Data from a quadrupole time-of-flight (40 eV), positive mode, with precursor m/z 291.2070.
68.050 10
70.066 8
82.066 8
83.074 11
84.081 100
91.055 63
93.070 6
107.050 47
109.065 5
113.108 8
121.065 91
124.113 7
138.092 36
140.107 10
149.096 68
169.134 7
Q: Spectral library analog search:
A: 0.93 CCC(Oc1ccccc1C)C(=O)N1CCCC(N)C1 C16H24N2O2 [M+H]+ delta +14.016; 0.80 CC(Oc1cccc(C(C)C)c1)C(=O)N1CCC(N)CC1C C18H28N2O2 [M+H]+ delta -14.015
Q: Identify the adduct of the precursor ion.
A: [M+H]+
Q: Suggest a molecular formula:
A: C17H26N2O2
Q: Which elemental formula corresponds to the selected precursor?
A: C17H27N2O2+
Q: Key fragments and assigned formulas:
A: 149.096 C10H13O+; 121.065 C8H9O+; 84.081 C5H10N+
Q: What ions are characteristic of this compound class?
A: 84.081 = tetrahydropyridinium (piperidine type)
Q: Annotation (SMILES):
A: CCC(Oc1ccccc1C)C(=O)N1CCCC(NC)C1
